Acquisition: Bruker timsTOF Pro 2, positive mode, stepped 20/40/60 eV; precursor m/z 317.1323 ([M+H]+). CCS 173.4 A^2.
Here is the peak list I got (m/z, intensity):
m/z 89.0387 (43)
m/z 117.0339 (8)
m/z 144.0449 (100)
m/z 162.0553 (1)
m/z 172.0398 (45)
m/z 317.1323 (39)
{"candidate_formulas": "C17H20N2O2S (+1.5 ppm), C14H21FN2O3S (-2.1 ppm), C14H24ClF3S (+3.4 ppm); 52 CHNOPSFCl formulas within 10 ppm", "formula": "C17H20N2O2S", "fragments": "172.0398 C10H6NO2+, 144.0449 C9H6NO+", "smiles": "CC(C)C1CN(C(=O)c2cc3ccccc3c(=O)[nH]2)CCS1", "name": "3-[2-(propan-2-yl)thiomorpholine-4-carbonyl]-1,2-dihydroisoquinolin-1-one"}
